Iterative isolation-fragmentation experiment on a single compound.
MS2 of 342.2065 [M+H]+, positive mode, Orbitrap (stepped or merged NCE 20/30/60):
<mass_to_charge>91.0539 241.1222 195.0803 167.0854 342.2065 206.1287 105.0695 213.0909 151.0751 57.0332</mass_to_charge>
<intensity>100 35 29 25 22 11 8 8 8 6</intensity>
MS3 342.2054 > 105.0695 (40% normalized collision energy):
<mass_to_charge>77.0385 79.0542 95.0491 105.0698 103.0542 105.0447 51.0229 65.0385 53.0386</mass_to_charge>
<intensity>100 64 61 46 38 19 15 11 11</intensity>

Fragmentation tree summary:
C21H28NO3+ -(C13H19NO3)-> C8H9+
Q: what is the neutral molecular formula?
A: C21H27NO3
Q: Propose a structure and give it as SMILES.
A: c1ccc(COc2c(CNCC3CCCO3)cccc2OCC)cc1
Q: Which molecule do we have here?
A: 1-[2-(benzyloxy)-3-ethoxyphenyl]-N-(tetrahydrofuran-2-ylmethyl)methanamine
